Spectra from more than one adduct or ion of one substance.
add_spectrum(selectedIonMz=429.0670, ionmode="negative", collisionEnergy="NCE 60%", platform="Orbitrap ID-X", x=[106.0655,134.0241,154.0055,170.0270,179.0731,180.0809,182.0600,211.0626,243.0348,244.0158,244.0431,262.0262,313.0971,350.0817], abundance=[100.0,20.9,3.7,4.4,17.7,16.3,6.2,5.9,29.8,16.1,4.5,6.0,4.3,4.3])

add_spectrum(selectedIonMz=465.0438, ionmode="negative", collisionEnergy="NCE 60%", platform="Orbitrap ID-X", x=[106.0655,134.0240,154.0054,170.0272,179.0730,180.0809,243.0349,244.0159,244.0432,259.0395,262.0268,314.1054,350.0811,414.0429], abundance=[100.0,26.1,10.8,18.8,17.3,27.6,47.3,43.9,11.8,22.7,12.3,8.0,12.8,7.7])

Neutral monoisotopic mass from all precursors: 430.0743 from 429.0670 as [M-H]-, 430.0744 from 465.0438 as [M+Cl]-.
{"formula": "C21H19ClN2O4S", "fragments": "from the [M+Cl]- precursor, 244.0432 C13H10NO2S-; 180.0809 C13H10N-; 170.0272 C7H8NO2S-; 134.0240 C7H4NO2-; 106.0655 C7H8N-", "smiles": "COc1ccc(NC(=O)c2ccc(Cl)c(S(=O)(=O)Nc3cccc(C)c3)c2)cc1", "name": "4-chloro-N-(4-methoxyphenyl)-3-(3-toluidinosulfonyl)benzamide"}
